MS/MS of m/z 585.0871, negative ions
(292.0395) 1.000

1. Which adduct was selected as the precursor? [2M-H]-
2. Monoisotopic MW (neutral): 293.0470
3. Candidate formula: C12H11N3O4S
4. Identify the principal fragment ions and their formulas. 292.0395 C12H10N3O4S-
5. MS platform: Bruker timsTOF Pro 2
6. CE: 20 eV
7. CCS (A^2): 218.0
